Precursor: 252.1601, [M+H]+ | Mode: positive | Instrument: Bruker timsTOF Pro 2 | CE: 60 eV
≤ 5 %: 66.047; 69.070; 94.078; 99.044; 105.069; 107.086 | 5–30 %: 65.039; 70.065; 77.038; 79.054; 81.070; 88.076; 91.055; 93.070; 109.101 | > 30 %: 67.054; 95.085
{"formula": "C14H21NO3", "groups": "lactone; amide", "smiles": "CC1(NC(=O)CC2CC3CCC2C3)CCOC1=O"}
